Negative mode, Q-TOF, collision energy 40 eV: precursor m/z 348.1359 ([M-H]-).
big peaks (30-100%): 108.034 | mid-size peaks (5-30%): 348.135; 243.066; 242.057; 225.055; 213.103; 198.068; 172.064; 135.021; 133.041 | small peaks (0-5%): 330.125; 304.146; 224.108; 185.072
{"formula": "C20H19N3O3", "fragments": "243.066 C12H9N3O3-; 198.068 C11H8N3O-; 135.021 C6H3N2O2-; 133.041 C7H5N2O-; 108.034 C5H4N2O-", "smiles": "O=c1cc(C)[nH]cc1C(=O)Nc1cccn(Cc2ccc(C)cc2)c1=O", "name": "6-methyl-N-{1-[(4-methylphenyl)methyl]-2-oxo-1,2-dihydropyridin-3-yl}-4-oxo-1,4-dihydropyridine-3-carboxamide"}
